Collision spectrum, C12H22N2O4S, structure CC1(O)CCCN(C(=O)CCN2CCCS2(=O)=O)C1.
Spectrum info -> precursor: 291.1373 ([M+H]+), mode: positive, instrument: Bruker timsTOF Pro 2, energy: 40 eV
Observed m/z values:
170.118:6[C9H16NO2+] 152.108:5[C9H14NO+] 134.028:90[C4H8NO2S+] 124.076:2[C7H10NO+] 98.097:100[C6H12N+] 70.066:4[C4H8N+]
